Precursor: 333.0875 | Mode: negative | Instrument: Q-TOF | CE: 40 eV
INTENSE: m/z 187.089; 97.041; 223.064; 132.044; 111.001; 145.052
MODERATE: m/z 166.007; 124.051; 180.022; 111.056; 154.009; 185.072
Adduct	[M-H]-
Formula	C14H15ClN6O2
Smiles	n1ncn(CC(=O)N2CCN(C(=O)c3cccc(Cl)c3)CC2)n1
